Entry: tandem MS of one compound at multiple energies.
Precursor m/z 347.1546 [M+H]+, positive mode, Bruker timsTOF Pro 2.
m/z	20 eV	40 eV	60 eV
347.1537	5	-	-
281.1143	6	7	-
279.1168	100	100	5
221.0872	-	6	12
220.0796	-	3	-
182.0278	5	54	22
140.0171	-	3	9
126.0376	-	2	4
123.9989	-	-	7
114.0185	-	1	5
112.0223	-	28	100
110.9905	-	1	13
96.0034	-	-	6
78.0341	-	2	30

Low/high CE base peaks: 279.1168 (C14H19N2O2S+) / 112.0223 (C5H6NS+).
- Annotated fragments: 279.1168 C14H19N2O2S+; 221.0872 C10H13N4S+; 182.0278 C8H8NO2S+; 112.0223 C5H6NS+; 110.9905 C5H3OS+; 78.0341 C5H4N+
- What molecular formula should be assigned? C17H22N4O2S
- Can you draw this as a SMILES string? CC(=O)NCc1ccc(C(=O)N2CCCCC2Cn2cccn2)s1
- Name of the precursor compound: N-[(5-{2-[(1H-pyrazol-1-yl)methyl]piperidine-1-carbonyl}thiophen-2-yl)methyl]acetamide
